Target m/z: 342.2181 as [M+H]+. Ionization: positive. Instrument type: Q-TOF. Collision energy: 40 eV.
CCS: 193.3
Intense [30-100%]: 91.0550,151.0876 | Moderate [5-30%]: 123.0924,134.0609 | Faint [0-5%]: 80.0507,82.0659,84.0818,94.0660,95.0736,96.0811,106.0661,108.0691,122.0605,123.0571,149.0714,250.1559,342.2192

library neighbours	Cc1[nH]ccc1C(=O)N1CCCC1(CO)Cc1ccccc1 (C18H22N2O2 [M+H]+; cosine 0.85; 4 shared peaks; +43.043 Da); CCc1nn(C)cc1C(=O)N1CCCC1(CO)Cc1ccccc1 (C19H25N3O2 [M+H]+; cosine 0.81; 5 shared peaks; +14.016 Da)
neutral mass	341.2103
formula	C20H27N3O2
smiles	CC(C)CN(Cc1ccccc1)C(=O)c1cc(C2CCNCC2)no1
